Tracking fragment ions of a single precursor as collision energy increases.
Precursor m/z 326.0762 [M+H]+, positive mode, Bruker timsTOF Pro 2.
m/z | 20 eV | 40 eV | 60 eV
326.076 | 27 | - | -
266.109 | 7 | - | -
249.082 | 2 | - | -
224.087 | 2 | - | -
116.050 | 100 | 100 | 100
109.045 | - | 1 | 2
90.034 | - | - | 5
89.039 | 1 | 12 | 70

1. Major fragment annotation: 116.050 C8H6N+, 89.039 C7H5+
2. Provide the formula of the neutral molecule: C17H12FN3OS
3. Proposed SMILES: N#Cc1ccccc1CSc1nnc(Cc2cccc(F)c2)o1
